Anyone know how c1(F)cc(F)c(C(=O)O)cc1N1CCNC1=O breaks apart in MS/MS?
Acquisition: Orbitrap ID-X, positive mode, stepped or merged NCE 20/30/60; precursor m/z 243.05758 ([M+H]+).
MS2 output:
(225.04713, 999) [C10H7F2N2O2+]
(141.03837, 274) [C7H5F2N+]
(243.05786, 183) [C10H9F2N2O3+]
(197.05192, 118) [C9H7F2N2O+]
(127.03525, 115)
(134.03992, 95) [C8H5FN+]
(170.04119, 61) [C8H6F2NO+]
(101.01957, 54)
(142.00988, 50) [C6H2F2NO+]
(173.02831, 37) [C7H5F2NO2+]
(215.06254, 36) [C9H9F2N2O2+]
(152.05048, 35) [C8H7FNO+]
(142.04622, 29) [C7H6F2N+]
(140.03057, 26) [C7H4F2N+]
